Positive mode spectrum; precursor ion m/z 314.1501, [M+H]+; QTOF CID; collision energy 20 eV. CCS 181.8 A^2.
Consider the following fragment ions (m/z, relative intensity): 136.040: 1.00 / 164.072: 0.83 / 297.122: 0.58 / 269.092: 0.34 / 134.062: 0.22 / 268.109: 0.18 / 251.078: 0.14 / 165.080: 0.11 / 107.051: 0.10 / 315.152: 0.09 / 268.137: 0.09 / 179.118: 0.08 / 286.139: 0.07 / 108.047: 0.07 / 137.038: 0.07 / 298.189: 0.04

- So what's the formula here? C17H19N3O3
- Structure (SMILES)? CCOc1nc(C)ccc1C(=O)Nc1cc(C(N)=O)ccc1C
